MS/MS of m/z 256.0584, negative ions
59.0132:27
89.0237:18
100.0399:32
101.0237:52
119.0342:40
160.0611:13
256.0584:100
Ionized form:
[M+Cl]-
Which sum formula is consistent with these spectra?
C8H15NO6
Origin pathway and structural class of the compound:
Carbohydrates / Aminosugars and aminoglycosides
Compound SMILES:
CC(=O)NC(C=O)C(O)C(O)C(O)CO
Instrument:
Orbitrap ID-X
Which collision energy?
NCE 20
